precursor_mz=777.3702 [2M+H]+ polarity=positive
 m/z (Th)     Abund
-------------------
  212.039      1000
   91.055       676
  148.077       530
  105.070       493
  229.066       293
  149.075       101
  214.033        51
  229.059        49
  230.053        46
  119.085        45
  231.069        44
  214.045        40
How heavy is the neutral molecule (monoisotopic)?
388.1821
Which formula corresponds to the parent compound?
C21H28N2O3S
Anyone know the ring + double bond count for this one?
9
Q: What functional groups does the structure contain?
amide, sulfonamide, benzene ring
Q: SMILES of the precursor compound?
c1cc(S(=O)(=O)NCC(Cc2ccccc2)C(C)C)cc(NC(C)=O)c1C
Instrument:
Bruker timsTOF Pro 2
Which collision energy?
60 eV
Collision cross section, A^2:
264.8
